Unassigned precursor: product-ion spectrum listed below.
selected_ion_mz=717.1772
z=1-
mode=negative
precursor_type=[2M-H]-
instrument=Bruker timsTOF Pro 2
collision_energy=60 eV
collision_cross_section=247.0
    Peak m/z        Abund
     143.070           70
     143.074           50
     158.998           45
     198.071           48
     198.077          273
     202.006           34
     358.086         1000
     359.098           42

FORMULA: C16H19ClFNO5
SMILES: COc1cc(F)c(C(=O)NCC(C(=O)O)C2CCOCC2)c(Cl)c1
